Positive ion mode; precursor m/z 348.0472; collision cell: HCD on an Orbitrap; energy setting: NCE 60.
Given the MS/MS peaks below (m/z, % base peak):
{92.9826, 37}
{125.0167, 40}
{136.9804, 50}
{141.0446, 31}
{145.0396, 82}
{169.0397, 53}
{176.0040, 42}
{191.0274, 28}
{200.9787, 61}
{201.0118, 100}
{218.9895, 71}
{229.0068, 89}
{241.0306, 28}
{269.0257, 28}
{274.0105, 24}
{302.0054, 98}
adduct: [M+H]+
neutral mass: 347.0398
precursor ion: C15H14N3O3S2+
fragments: 302.0054 C13H8N3O2S2+, 274.0105 C12H8N3OS2+, 200.9787 C6H5N2O2S2+, 136.9804 C5HN2OS+, 125.0167 C5H5N2S+
neutral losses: C2H6O (ethanol) to 302.0054
formula: C15H13N3O3S2
rdbe: 11
groups: ester; thioether; benzene ring; pyrimidine
smiles: CCOC(=O)c1cnc(SC)nc1Sc1nc2ccccc2o1
